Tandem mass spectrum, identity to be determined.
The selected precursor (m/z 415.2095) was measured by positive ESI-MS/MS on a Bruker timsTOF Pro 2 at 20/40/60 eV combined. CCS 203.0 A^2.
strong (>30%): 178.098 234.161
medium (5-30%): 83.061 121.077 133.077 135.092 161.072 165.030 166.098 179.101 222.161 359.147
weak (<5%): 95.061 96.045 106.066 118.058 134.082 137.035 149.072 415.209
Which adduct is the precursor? [M+H]+
Anyone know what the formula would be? C20H26N6O4
2D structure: Cc1ncc([N+](=O)[O-])cc1C(=O)NCC1CC(=O)N(C(C)(C)C)C1c1cnn(C)c1
